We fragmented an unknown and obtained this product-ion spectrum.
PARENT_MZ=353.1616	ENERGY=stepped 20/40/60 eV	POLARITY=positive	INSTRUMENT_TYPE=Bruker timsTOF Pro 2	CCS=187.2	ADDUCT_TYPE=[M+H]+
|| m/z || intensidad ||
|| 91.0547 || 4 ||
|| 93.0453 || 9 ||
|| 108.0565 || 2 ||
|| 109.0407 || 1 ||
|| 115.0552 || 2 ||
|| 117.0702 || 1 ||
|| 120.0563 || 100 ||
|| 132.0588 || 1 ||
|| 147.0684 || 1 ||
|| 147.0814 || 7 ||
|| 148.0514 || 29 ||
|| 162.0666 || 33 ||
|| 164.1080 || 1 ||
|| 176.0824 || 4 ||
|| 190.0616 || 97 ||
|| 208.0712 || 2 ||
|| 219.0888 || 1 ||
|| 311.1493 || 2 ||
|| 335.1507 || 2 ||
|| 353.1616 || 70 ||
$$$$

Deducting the [M+H]+ adduct from the precursor gives 353.1616 - 1.0073 = 352.1543 Da.
57 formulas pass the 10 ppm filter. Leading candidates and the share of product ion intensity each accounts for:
C12H20N10OS +0.3 ppm, 100%
C16H21FN4O4 -1.0 ppm, 100%
C19H20N4O3 +2.2 ppm, 100%
C17H25N2O4P -2.5 ppm, 100%
Tied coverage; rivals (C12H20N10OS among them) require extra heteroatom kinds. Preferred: C19H20N4O3, +2.2 ppm, RDBE 12.
Working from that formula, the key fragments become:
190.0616 C9H8N3O2+, loss of C10H13NO
162.0666 C8H8N3O+, loss of C11H13NO2
148.0514 C7H6N3O+, loss of C12H15NO2
147.0814 C10H11O+, loss of C9H10N4O2
120.0563 C6H6N3+, loss of C13H15NO3
93.0453 C5H5N2+, loss of C14H16N2O3
91.0547 C7H7+, loss of C12H14N4O3; benzyl/tropylium
Bond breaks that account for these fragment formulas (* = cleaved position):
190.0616 *C(=O)c1nc(-c2cnn(C)c2)oc1C
162.0666 *c1nc(-c2cnn(C)c2)oc1C
147.0814 *CCc1cccc(OC)c1C*
ID: COc1cccc2c1CN(C(=O)c1nc(-c3cnn(C)c3)oc1C)CC2  FORMULA: C19H20N4O3
